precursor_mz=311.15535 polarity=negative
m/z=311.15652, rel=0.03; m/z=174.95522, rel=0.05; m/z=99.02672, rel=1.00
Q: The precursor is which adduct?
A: [M-H]-
Q: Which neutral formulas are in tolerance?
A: C22H20N2 (-0.1 ppm), C11H25FN4O3S (-1.6 ppm), C14H24N4O2S (+2.0 ppm), C11H23ClF2N6 (-4.7 ppm); 15 CHNOPSFCl formulas within 5 ppm
Q: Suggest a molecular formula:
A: C14H24N4O2S
Q: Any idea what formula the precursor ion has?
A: C14H23N4O2S-
Q: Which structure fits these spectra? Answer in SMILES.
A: CCCc1nnsc1C(=O)NC1CCN(CCOC)CC1
Q: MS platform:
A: Orbitrap ID-X
Q: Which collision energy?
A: 15% (normalized)
